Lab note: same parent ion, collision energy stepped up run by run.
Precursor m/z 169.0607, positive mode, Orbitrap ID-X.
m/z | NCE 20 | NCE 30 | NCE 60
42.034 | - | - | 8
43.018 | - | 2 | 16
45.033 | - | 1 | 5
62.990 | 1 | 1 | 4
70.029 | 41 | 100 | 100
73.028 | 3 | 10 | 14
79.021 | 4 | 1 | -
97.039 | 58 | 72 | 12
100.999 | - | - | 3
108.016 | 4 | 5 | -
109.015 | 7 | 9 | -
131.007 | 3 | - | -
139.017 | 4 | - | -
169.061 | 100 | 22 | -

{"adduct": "[M+H]+", "fragments": "97.039 C4H5N2O+; 73.028 C3H5O2+; 43.018 C2H3O+", "formula": "C7H8N2O3", "smiles": "C(Cn1cnccc1=O)C(=O)O"}
